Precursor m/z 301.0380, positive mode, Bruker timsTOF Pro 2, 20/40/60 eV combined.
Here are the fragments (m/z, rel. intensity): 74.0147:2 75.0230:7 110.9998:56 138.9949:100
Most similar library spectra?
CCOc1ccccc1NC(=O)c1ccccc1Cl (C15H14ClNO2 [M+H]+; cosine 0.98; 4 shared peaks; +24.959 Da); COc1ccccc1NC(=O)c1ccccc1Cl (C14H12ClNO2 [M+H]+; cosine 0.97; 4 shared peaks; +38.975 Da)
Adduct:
[M+H]+
Which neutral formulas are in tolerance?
C15H9ClN2O3 (+1.8 ppm), C11H13ClF3O2P (+4.5 ppm), C9H10F2O9 (+4.8 ppm); 71 CHNOPSFCl formulas within 10 ppm
Formula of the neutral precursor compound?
C15H9ClN2O3
What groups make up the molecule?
carboxylic acid; benzene ring; aryl chloride
Q: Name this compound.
2-[5-(3-chlorophenyl)-1,3,4-oxadiazol-2-yl]benzoic acid
Elucidated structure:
O=C(O)c1ccccc1-c1nnc(-c2cccc(Cl)c2)o1
